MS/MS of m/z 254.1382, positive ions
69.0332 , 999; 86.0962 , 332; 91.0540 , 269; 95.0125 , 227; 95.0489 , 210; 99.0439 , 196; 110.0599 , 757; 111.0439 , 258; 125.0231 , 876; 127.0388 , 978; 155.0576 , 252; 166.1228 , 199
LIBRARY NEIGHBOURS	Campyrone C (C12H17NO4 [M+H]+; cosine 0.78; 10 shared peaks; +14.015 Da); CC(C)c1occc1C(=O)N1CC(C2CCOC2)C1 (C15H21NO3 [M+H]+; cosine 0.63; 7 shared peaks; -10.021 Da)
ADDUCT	[M+H]+
CANDIDATE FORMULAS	C11H21F2NOS (-1.1 ppm), C13H19NO4 (-1.9 ppm), C7H20N5O3P (+2.2 ppm), C14H20FNS (+3.5 ppm); 5 CHNOPSFCl formulas within 5 ppm
FORMULA	C13H19NO4
NP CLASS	Polyketides / Cyclic polyketides
SMILES	CCC(C)C(NC(C)=O)c1cc(OC)cc(=O)o1
NAME	Campyrone A
REPORTED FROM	Aspergillus niger
INSTRUMENT	Orbitrap ID-X
COLLISION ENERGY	NCE 60%
